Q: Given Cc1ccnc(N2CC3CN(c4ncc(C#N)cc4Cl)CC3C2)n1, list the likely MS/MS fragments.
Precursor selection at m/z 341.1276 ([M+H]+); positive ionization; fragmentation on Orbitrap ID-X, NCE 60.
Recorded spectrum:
67.0538(18), 95.0599(18), 110.0708(19), 122.0708(78), 136.0865(100), 166.0163(71), 180.0321(25), 188.1178(21)
